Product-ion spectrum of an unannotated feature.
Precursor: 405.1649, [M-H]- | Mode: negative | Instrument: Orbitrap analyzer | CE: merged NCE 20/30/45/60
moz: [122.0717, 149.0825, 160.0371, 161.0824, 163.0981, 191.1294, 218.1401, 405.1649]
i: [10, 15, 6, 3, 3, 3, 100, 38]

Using [M-H]-, the arithmetic 405.1649 + 1.0073 gives 406.1722 Da for M.
64 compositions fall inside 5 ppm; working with C19H21F3N6O (-1.8 ppm; RDBE 11).
Interpreting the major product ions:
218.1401 C11H16N5-, loss of C8H4F3NO
163.0981 C8H11N4-, loss of C11H9F3N2O
161.0824 C8H9N4-, loss of C11H11F3N2O
160.0371 C7H5F3N-, loss of C12H15N5O
149.0825 C7H9N4-, loss of C12H11F3N2O
122.0717 C6H8N3-, loss of C13H12F3N3O
Q: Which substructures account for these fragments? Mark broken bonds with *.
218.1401 *N1CCN(C2=CC3=NCC(C)N3C=N2)CC1
160.0371 *Nc1ccc(C(F)(F)F)cc1
149.0825 *N(*)C1=CC2=NCC(C)N2C=N1
122.0717 *C1=CC2=NCC(*)N2C=N1
Confirmed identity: 4-{3-METHYL-2H,3H-IMIDAZO[1,2-C]PYRIMIDIN-7-YL}-N-[4-(TRIFLUOROMETHYL)PHENYL]PIPERAZINE-1-CARBOXAMIDE, C19H21F3N6O, CC1CN=C2C=C(N3CCN(C(=O)Nc4ccc(C(F)(F)F)cc4)CC3)N=CN21
